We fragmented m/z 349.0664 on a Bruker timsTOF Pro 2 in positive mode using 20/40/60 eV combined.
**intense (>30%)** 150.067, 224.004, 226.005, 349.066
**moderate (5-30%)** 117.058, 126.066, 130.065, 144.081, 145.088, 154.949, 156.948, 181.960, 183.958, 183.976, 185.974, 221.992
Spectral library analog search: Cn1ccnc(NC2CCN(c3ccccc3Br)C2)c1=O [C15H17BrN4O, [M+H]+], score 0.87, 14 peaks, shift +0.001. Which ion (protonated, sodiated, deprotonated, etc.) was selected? [M+H]+. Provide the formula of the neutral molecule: C15H17BrN4O. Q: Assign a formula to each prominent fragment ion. 183.976 C7H7BrN+; 181.960 C7H5BrN+; 154.949 C6H4Br+; 150.067 C7H8N3O+; 117.058 C8H7N+. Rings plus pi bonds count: 9. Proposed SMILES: Cn1ccnc(NC2CCN(c3ccc(Br)cc3)C2)c1=O. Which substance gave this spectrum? 3-{[1-(4-bromophenyl)pyrrolidin-3-yl]amino}-1-methyl-1,2-dihydropyrazin-2-one.
